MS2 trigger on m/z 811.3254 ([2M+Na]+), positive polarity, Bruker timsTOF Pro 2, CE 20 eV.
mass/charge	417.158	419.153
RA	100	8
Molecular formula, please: C18H26N4O4S
